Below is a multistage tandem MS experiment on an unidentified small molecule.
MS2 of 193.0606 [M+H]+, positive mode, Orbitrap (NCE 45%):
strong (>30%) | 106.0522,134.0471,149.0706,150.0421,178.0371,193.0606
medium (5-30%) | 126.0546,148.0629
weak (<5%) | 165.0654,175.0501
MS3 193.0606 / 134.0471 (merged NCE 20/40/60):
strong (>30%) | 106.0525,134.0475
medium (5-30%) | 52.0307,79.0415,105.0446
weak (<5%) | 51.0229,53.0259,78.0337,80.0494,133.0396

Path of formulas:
C9H9N2O3+, minus C2H3O2 gives C7H6N2O+
Formula: C9H8N2O3
Smiles: COc1ccn2c(C(=O)O)cnc2c1
Name: 7-METHOXYIMIDAZO[1,2-A]PYRIDINE-3-CARBOXYLIC ACID
